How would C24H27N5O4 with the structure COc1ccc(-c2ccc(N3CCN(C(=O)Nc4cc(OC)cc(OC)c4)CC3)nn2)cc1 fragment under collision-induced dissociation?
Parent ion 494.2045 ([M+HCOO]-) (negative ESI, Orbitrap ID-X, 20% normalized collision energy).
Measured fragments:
small, ≤ 5 % at m/z 44.9977.
large, > 30 % at m/z 448.1982 [C24H26N5O4-] / 269.1398 / 152.0709.
